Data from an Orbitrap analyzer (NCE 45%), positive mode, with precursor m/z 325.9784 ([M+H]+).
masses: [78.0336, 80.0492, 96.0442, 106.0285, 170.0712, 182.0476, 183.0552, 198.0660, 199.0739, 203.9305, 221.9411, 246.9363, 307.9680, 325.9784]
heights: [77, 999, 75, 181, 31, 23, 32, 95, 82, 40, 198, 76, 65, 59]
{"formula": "C11H8IN3O", "neutral_losses": "HI (hydrogen iodide) to 198.0660", "smiles": "O=C(Nc1ccc(I)cn1)c1cccnc1"}
